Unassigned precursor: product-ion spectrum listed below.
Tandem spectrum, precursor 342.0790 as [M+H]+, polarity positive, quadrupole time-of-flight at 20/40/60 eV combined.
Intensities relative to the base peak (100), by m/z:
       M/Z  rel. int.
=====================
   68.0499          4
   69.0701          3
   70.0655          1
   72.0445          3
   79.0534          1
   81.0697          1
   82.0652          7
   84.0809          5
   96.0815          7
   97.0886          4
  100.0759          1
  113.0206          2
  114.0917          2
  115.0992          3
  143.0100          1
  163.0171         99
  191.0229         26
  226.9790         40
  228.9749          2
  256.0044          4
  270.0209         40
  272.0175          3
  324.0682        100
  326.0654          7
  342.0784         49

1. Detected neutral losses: H2O (water) to 324.0682
2. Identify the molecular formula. C13H15F4NO3S
3. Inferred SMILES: c1c(S(=O)(=O)N2CCCC(CO)C2)ccc(F)c1C(F)(F)F
